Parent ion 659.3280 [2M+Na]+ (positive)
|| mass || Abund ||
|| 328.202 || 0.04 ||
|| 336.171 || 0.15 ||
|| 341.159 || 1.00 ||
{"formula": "C16H22N4O3", "fragments": "341.159 C16H22N4NaO3+", "instrument": "Bruker timsTOF Pro 2", "collision_energy": "20 eV", "ccs": "257.2"}
